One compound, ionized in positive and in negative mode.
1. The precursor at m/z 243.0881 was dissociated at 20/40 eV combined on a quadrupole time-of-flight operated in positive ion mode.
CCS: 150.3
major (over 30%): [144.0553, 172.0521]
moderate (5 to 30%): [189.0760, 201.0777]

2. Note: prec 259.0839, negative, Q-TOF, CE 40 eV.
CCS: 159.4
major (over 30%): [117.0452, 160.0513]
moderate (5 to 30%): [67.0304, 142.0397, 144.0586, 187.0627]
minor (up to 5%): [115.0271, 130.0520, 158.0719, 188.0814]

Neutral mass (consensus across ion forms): 260.0914 from 243.0881 as [M+H-H2O]+; 260.0912 from 259.0839 as [M-H]-
1. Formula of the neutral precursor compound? C12H12N4O3
2. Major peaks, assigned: from the [M-H]- precursor, 187.0627 C9H7N4O-, 144.0586 C8H6N3-, 142.0397 C8H4N3-, 117.0452 C7H5N2-, 67.0304 C3H3N2-
3. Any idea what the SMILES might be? O=C(O)CCNC(=O)c1cc(-n2cccn2)ccn1
